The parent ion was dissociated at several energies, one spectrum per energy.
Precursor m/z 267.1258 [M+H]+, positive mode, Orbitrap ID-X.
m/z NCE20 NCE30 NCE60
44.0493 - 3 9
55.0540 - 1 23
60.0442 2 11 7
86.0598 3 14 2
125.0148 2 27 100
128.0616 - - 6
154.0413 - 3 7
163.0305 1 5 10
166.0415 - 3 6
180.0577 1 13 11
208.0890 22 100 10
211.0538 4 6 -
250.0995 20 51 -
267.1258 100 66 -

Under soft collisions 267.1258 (C14H20ClN2O+) leads; under hard collisions 125.0148 (C7H6Cl+) leads.
Which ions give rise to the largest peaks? 250.0995 C14H17ClNO+; 208.0890 C12H15ClN+; 180.0577 C10H11ClN+; 125.0148 C7H6Cl+; 86.0598 C4H8NO+; 60.0442 C2H6NO+; 55.0540 C4H7+
Chemical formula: C14H19ClN2O
Enter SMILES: CC(=O)NC1CCNC(Cc2ccc(Cl)cc2)C1
